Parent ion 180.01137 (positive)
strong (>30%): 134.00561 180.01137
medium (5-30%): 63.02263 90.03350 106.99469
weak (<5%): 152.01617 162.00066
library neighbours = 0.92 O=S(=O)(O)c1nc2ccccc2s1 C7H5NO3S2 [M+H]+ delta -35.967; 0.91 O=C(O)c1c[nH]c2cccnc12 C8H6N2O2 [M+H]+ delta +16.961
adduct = [M+H]+
formula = C8H5NO2S
precursor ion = C8H6NO2S+
groups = carboxylic acid; pyridine; thiophene
smiles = O=C(O)c1csc2cccnc12
instrument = Orbitrap ID-X
collision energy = merged NCE 20/60/75
